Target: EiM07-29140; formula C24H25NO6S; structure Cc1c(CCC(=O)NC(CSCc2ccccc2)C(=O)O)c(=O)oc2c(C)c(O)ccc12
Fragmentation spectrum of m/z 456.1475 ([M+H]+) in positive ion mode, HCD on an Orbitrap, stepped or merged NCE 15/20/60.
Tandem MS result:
faint: [91.054 [C7H7+], 175.076 [C11H11O2+], 456.147 [C24H26NO6S+]]
moderate: [217.086 [C13H13O3+]]
intense: [203.070 [C12H11O3+], 245.081 [C14H13O4+]]
